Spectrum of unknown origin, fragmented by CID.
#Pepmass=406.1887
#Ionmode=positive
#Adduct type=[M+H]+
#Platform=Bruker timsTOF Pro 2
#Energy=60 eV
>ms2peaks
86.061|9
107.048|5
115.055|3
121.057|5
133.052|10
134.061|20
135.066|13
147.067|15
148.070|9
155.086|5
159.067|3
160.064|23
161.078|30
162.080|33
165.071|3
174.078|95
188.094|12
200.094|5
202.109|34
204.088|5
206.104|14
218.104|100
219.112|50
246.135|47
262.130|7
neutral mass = 405.1801
precursor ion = C22H24N5O3+
fragments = 246.135 C12H16N5O+, 218.104 C10H12N5O+, 202.109 C10H12N5+, 174.078 C8H8N5+, 162.080 C7H8N5+
formula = C22H23N5O3
rdbe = 14
groups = alcohol; aniline nitrogen; benzene ring; morpholine; imidazole; pyrimidine
smiles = c1cccc2c(OCC(O)Cn3cnc4c(N5CCOCC5)ncnc43)cccc12
